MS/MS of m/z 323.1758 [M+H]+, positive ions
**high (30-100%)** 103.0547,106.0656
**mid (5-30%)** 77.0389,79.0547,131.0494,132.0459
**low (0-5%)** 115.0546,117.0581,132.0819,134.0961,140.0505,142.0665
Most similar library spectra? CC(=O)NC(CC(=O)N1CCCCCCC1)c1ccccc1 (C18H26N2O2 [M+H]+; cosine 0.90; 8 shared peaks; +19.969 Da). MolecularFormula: C20H22N2O2. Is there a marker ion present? 77.0389 = phenyl. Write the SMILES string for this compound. CC(=O)NC(CC(=O)N1CCCc2ccccc21)c1ccccc1. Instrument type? Bruker timsTOF Pro 2. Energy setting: 60 eV. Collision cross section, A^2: 175.0.
